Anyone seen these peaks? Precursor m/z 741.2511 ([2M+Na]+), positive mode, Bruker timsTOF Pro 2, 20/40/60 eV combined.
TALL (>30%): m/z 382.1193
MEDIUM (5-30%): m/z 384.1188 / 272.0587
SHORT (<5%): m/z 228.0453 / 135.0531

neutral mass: 359.1304
formula: C18H21N3O3S
smiles: Cc1noc(C)c1CSc1ccccc1C(=O)N1CCC(C(N)=O)C1
name: 1-(2-{[(3,5-dimethyl-1,2-oxazol-4-yl)methyl]sulfanyl}benzoyl)pyrrolidine-3-carboxamide
